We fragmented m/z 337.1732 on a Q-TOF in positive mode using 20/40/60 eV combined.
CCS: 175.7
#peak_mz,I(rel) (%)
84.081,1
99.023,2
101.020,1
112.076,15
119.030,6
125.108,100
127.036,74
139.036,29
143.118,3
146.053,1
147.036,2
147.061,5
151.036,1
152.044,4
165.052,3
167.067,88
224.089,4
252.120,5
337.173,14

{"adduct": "[M+H]+", "candidate_formulas": "C15H23F3N2O3 (-0.5 ppm), C13H28N4O2S2 (+1.7 ppm), C18H22F2N2O2 (+2.9 ppm), C15H26ClF5 (+4.8 ppm), C20H29ClS (-5.7 ppm); 40 CHNOPSFCl formulas within 10 ppm", "formula": "C18H22F2N2O2", "fragments": "252.120 C14H16F2NO+, 224.089 C12H12F2NO+, 167.067 C10H9F2+, 152.044 C9H6F2+, 139.036 C8H5F2+, 127.036 C7H5F2+, 125.108 C7H13N2+, 112.076 C6H10NO+", "smiles": "CN(CCN1CCCC1=O)C(=O)C1(c2ccc(F)cc2F)CCC1"}
